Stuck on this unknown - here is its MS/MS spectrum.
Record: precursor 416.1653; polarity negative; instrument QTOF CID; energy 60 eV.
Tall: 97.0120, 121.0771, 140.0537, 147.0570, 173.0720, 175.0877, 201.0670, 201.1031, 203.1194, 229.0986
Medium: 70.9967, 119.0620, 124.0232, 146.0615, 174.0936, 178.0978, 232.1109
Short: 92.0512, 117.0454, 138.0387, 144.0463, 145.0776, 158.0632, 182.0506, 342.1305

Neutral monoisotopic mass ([M+HCOO]-): 416.1653 - 44.9982 = 371.1671 Da
formula_candidates=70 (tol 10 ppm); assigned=C20H25N3O2S; error=+0.9 ppm; rdbe=10
Annotated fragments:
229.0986 C13H13N2O2-, loss of C8H13NO2S
201.1031 C12H13N2O-, loss of C9H13NO3S
201.0670 C11H9N2O2-, loss of C10H17NO2S
175.0877 C10H11N2O-, loss of C11H15NO3S
121.0771 C7H9N2-, loss of C14H17NO4S
Pieces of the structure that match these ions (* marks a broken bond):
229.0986 *C(=O)NCc1cccc(NC(=O)C2CCC2)c1
201.1031 *NCc1cccc(NC(=O)C2CCC2)c1
175.0877 *CN(C)C(=O)NCc1cccc(*)c1
121.0771 *NCc1cccc(N*)c1
Pretty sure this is Cc1ccsc1CN(C)C(=O)NCc1cccc(NC(=O)C2CCC2)c1 - formula checks out as C20H25N3O2S.
